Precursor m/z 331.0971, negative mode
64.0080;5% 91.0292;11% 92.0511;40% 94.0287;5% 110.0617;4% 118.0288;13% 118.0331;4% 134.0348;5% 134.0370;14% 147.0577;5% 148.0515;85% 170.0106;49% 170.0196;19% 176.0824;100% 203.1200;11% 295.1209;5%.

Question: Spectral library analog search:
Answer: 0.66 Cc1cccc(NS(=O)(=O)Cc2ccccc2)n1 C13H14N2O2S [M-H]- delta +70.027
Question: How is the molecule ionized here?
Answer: [M-H]-
Question: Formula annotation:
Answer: C16H17ClN4O2
Question: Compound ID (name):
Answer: 1-(5-chloro-6-oxo-1,6-dihydropyridazin-4-yl)-N-phenylpiperidine-4-carboxamide
Question: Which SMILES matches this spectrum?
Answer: O=C(Nc1ccccc1)C1CCN(c2cn[nH]c(=O)c2Cl)CC1
Question: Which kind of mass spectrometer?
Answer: Bruker timsTOF Pro 2
Question: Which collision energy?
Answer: 40 eV
Question: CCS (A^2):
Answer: 180.2
